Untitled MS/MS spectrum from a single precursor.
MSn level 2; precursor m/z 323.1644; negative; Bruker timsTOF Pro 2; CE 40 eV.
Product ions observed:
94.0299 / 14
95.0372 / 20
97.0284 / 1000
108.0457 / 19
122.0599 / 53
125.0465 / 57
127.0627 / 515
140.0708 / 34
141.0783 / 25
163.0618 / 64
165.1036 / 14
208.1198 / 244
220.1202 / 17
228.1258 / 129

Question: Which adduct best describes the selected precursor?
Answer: [M-H]-
Question: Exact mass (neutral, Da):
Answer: 324.1710
Question: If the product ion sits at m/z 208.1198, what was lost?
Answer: C5H6FNO
Question: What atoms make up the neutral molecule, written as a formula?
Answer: C14H21FN6O2
Question: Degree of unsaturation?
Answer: 7
Question: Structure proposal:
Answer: Cc1cc(CN2CC(F)CC2CN(C)Cc2nc(=O)[nH][nH]2)on1
